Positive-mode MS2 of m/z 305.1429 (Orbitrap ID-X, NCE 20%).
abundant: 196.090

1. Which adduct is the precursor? [M+H]+
2. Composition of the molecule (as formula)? C15H20N4OS
3. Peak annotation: 196.090 C9H14N3S+
4. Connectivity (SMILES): c1cc(OCC2CCN(c3nnc(C)s3)CC2)cc(C)n1
